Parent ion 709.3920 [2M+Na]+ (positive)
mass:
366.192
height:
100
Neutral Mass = 343.2008
Formula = C18H25N5O2
Instrument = Bruker timsTOF Pro 2
Collision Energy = stepped 20/40/60 eV
Ccs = 269.1
